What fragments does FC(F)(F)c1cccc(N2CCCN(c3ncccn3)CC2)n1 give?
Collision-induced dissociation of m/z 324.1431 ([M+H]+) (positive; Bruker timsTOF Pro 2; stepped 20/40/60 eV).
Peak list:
324.1437 100
108.0561 48
136.0873 34
175.0481 26
203.0794 18
155.0419 14
189.0639 9
CCS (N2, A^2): 160.5
